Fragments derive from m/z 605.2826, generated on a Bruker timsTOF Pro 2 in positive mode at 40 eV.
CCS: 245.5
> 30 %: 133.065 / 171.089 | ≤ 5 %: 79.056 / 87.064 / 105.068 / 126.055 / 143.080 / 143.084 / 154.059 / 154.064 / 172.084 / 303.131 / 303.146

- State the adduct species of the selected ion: [2M+H]+
- So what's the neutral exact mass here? 302.1379
- Neutral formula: C15H18N4O3
- Assign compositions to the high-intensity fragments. 171.089 C6H11N4O2+; 154.059 C6H8N3O2+; 133.065 C9H9O+
- Functional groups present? amide, phenol, methoxy, benzene ring
- Please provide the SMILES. COCCn1cc(C(=O)NC2CCc3c(O)cccc32)nn1
- Compound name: N-(4-hydroxy-2,3-dihydro-1H-inden-1-yl)-1-(2-methoxyethyl)-1H-1,2,3-triazole-4-carboxamide
